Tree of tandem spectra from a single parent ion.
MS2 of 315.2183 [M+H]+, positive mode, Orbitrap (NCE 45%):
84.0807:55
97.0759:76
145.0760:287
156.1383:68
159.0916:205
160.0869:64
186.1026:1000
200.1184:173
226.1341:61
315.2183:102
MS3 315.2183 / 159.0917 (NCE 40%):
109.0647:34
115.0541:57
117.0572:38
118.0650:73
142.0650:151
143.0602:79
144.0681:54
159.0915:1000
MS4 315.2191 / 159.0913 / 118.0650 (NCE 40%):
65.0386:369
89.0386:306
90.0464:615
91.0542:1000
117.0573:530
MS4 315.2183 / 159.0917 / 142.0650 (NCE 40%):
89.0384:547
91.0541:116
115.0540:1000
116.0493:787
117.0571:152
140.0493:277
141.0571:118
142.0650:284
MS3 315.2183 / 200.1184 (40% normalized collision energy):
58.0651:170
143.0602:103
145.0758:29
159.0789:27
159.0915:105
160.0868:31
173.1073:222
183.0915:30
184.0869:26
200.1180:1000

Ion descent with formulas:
C18H27N4O+, minus C6H13NO gives C12H14N3+
1. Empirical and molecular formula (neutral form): C18H26N4O
2. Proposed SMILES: Cc1ccc2ncnc(N3CCN(CC(C)(C)O)CC3C)c2c1
